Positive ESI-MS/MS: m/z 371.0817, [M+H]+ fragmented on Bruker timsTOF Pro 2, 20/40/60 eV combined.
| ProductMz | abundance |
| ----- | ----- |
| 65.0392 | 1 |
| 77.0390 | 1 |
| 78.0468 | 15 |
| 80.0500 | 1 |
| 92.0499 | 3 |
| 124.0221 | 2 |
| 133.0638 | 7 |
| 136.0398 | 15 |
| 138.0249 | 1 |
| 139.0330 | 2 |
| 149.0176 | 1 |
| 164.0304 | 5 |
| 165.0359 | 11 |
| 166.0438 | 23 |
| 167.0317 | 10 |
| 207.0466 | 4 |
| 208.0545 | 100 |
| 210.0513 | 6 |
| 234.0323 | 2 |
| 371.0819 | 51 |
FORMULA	C17H14N4O4S
FRAGMENTS	208.0545 C9H10N3OS+; 166.0438 C7H8N3S+; 136.0398 C7H6NO2+; 78.0468 C6H6+
NAME	N-(6-acetamido-1,3-benzothiazol-2-yl)-2-(2-nitrophenyl)acetamide
SMILES	CC(=O)Nc1ccc2nc(NC(=O)Cc3ccccc3[N+](=O)[O-])sc2c1
